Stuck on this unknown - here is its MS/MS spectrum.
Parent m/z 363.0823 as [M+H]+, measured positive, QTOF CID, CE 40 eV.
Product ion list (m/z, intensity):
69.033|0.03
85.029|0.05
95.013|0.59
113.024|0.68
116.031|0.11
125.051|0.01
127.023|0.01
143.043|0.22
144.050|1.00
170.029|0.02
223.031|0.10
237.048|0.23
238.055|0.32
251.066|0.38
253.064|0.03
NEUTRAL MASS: 362.0748
PRECURSOR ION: C14H17F2N2O5S+
FRAGMENTS: 251.066 C9H13F2N2O2S+, 223.031 C10H5F2N2O2+, 143.043 C6H5F2N2+, 85.029 C4H5O2+, 69.033 C4H5O+
FORMULA: C14H16F2N2O5S
RDBE: 7
SMILES: CCCS(=O)(=O)Nc1cc(NC(=O)C2(C(=O)O)CC2)c(F)cc1F
NAME: 1-{[2,4-difluoro-5-(propane-1-sulfonamido)phenyl]carbamoyl}cyclopropane-1-carboxylic acid
